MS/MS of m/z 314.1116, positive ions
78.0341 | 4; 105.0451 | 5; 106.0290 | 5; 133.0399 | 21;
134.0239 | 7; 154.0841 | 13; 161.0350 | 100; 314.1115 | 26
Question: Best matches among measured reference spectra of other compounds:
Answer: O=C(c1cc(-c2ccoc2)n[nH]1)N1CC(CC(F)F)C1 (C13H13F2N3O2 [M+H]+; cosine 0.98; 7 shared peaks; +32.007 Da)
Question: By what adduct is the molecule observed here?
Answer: [M+H]+
Question: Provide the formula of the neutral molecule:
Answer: C14H14F3N3O2
Question: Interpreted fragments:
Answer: 161.0350 C8H5N2O2+; 154.0841 C6H11F3N+; 133.0399 C7H5N2O+; 105.0451 C6H5N2+; 78.0341 C5H4N+
Question: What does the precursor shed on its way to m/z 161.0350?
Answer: C6H10F3N
Question: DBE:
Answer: 8
Question: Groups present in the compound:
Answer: amide; furan; pyrazole; trifluoromethyl
Question: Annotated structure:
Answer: CC1(CC(F)(F)F)CN(C(=O)c2c[nH]nc2-c2ccoc2)C1
Question: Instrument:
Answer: Bruker timsTOF Pro 2
Question: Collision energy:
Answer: stepped 20/40/60 eV
Question: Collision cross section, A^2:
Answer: 166.2
